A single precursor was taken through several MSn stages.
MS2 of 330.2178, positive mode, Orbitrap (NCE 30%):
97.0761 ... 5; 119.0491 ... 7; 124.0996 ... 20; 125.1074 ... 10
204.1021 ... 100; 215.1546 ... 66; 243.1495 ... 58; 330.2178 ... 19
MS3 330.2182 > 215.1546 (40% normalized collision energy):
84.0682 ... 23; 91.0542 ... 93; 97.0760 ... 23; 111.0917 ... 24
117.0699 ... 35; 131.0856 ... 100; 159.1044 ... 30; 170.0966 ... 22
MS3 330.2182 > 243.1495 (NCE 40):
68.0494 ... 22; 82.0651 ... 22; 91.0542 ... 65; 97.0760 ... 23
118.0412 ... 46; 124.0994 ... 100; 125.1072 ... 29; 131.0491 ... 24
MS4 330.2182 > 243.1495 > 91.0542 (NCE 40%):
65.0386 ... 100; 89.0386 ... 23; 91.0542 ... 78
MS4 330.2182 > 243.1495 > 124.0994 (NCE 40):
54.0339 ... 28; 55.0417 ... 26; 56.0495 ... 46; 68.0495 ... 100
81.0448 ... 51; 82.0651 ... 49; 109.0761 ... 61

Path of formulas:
C19H28N3O2+ -(C5H9NO2)-> C14H19N2+
C19H28N3O2+ -(C4H9NO)-> C15H19N2O+ -(C8H12N2O)-> C7H7+
C19H28N3O2+ -(C4H9NO)-> C15H19N2O+ -(C8H7O)-> C7H12N2+
Adduct: [M+H]+
Formula: C19H27N3O2
Class: Benzene and substituted derivatives / Benzoic acids and derivatives
Name: Bavisant
Smiles: O=C(c1ccc(CN2CCOCC2)cc1)N1CCN(C2CC2)CC1
